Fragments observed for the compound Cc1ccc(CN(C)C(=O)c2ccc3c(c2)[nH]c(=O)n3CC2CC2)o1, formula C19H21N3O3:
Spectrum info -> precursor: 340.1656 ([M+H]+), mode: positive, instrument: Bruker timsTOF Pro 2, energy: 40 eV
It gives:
95.0496 100 C6H7O+
133.0399 7 C7H5N2O+
135.0560 10 C7H7N2O+
147.0564 9 C8H7N2O+
161.0352 88 C8H5N2O2+
189.1034 2 C11H13N2O+
192.0782 4 C9H10N3O2+
204.0773 2 C10H10N3O2+
215.0822 53 C12H11N2O2+
CCS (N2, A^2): 187.9
